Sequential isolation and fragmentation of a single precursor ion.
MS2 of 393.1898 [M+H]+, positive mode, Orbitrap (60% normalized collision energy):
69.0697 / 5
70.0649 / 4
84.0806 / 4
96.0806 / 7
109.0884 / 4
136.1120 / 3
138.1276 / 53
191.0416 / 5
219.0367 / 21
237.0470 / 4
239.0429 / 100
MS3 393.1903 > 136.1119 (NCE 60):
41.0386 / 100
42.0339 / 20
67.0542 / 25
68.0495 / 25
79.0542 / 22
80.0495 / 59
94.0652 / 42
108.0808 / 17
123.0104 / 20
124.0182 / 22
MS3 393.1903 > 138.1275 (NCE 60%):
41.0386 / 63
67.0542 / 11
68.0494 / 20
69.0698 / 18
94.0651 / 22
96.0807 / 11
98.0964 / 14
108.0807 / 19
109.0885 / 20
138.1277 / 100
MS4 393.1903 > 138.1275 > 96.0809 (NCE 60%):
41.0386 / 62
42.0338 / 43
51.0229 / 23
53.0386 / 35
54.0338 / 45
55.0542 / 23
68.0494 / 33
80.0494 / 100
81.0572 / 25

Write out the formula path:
C20H24F3N4O+ -(C11H10F3N3O)-> C9H14N+
C20H24F3N4O+ -(C11H8F3N3O)-> C9H16N+ -(C3H6)-> C6H10N+
Q: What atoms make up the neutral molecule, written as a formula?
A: C20H23F3N4O
Q: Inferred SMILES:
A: O=C(NCC1CCN(C2CC2)CC1)c1cnn(-c2ccccc2)c1C(F)(F)F
